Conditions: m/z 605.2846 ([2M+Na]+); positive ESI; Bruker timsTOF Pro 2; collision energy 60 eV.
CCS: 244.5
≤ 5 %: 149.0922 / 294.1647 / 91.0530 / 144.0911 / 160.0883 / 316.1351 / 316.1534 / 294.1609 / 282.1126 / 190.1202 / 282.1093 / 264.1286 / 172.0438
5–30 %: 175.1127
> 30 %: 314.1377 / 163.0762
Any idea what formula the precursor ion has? C32H42N2NaO8+. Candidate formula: C16H21NO4. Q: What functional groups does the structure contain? ester, amide, methoxy, benzene ring. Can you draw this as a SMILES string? COC(=O)CN(C(=O)c1cc(C)c(OC)c(C)c1)C1CC1.
